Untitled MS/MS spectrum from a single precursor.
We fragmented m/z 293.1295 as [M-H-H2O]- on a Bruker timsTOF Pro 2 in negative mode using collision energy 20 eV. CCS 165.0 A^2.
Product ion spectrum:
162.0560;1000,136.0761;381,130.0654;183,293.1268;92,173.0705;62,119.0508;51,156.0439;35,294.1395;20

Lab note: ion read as [M-H-H2O]-, so M = 293.1295 + 19.0178 = 312.1473 Da.
38 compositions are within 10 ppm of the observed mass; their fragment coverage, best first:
C18H20N2O3 -0.2 ppm, 99%
C8H18F2N8O3 +1.1 ppm, 99%
C11H20N8OS -2.4 ppm, 99%
C13H21ClN6O +2.6 ppm, 99%
Coverage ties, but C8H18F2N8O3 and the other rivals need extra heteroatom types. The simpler C18H20N2O3 is right (-0.2 ppm; RDBE 10).
Going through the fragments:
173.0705 C10H9N2O-, loss of C8H8O
162.0560 C9H8NO2-, loss of C9H9N
136.0761 C8H10NO-, loss of C10H7NO
130.0654 C9H8N-, loss of C9H9NO2
119.0508 C8H7O-, loss of C10H10N2O
Structural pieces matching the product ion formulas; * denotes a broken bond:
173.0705 *NC(=O)NC1c2ccccc2CC1*
162.0560 *C(=O)NCCc1cccc(O)c1
136.0761 *NCCc1cccc(O)c1
130.0654 *NC1c2ccccc2CC1*
The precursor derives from 3-[(1S,2R)-2-hydroxy-2,3-dihydro-1H-inden-1-yl]-1-[2-(3-hydroxyphenyl)ethyl]urea (C18H20N2O3), SMILES O=C(NCCc1cccc(O)c1)NC1c2ccccc2CC1O.
